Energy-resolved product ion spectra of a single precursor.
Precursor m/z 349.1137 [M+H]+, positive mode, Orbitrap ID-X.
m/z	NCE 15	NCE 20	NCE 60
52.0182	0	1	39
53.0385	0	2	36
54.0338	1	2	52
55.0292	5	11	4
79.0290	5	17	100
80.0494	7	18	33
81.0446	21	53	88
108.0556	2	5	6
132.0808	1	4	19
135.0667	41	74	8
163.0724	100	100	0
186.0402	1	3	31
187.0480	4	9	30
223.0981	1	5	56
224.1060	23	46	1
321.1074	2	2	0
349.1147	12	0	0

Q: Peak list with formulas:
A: 163.0724 C6H7N6+
Q: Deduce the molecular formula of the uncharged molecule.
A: C14H11F3N8
Q: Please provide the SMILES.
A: n1nc2ccc(NCCn3c(C(F)(F)F)nc4ccccc43)nn2n1
